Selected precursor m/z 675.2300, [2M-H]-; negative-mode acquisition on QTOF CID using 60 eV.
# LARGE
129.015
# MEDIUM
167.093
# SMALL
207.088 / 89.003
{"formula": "C15H16F2N4O3", "groups": "amide; benzene ring; piperidine; aryl fluoride", "smiles": "O=C(COc1cc(F)cc(F)c1)N1CCCCC1c1nc(=O)[nH][nH]1", "name": "5-{1-[2-(3,5-difluorophenoxy)acetyl]piperidin-2-yl}-2,3-dihydro-1H-1,2,4-triazol-3-one"}
